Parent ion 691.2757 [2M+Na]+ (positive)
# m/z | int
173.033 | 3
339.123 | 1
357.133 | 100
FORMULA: C19H18N4O2
FRAGMENTS: 357.133 C19H18N4NaO2+
NAME: 2-(3-methyl-6-oxo-1,6-dihydropyridazin-1-yl)-N-[2-(phenylamino)phenyl]acetamide
SMILES: Cc1ccc(=O)n(CC(=O)Nc2ccccc2Nc2ccccc2)n1
INSTRUMENT: Bruker timsTOF Pro 2
COLLISION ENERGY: 60 eV
CCS: 249.1
